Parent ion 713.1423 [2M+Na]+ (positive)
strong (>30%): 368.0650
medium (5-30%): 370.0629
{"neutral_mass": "345.0759", "formula": "C14H14F3N3O2S", "instrument": "Bruker timsTOF Pro 2", "collision_energy": "20 eV", "ccs": "244.5"}
